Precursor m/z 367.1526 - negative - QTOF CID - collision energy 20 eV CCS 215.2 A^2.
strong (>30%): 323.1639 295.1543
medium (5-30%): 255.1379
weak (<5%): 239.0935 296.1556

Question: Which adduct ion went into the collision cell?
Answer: [M-H]-
Question: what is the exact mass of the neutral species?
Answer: 368.1597
Question: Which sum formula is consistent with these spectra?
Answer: C18H20N6O3
Question: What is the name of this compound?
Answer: 1-[3-(1-tert-butyl-5-methyl-1H-pyrazole-3-amido)phenyl]-1H-1,2,3-triazole-4-carboxylic acid
Question: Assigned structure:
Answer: Cc1cc(C(=O)Nc2cccc(-n3cc(C(=O)O)nn3)c2)nn1C(C)(C)C
